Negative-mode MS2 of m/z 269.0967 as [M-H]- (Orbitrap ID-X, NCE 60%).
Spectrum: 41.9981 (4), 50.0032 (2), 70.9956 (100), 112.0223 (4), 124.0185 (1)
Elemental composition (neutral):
C12H18N2O3S
Assigned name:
2-[(2,4-dimethyl-1,3-thiazol-5-yl)formamido]-2,3-dimethylbutanoic acid
Which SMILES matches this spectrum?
Cc1nc(C)c(C(=O)NC(C)(C(=O)O)C(C)C)s1
